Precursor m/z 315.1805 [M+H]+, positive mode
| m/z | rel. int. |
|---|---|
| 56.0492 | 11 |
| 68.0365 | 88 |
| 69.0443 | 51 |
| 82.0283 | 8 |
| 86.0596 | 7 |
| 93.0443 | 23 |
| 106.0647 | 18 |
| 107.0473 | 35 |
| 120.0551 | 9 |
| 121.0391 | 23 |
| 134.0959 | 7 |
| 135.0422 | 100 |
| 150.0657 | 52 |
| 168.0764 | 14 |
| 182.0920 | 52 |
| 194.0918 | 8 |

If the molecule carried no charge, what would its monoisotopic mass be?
314.1743
What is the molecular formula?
C17H22N4O2
PRECURSOR_FORMULA:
C17H23N4O2+
Anyone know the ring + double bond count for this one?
9
functional_groups:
methoxy; pyridine; pyrimidine
Structure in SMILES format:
COCc1nc(OC)cc(N2CC(C)(C)C2c2cccnc2)n1
Instrument:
Orbitrap ID-X
CE:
60% (normalized)
